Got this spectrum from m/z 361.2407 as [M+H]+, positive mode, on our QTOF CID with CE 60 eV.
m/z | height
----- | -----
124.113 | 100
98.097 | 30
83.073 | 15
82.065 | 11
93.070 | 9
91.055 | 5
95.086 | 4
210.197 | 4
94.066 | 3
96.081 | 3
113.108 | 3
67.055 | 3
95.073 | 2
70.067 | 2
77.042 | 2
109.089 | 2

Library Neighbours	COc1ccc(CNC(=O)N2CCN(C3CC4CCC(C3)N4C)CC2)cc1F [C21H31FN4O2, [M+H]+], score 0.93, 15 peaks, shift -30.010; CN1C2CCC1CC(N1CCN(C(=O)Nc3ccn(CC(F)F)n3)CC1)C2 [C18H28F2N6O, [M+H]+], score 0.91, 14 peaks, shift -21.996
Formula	C20H29FN4O
Precursor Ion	C20H30FN4O+
Fragments	124.113 C8H14N+; 98.097 C6H12N+; 93.070 C7H9+; 83.073 C5H9N+; 82.065 C5H8N+
Smiles	CN1C2CCC1CC(N1CCN(C(=O)NCc3cccc(F)c3)CC1)C2
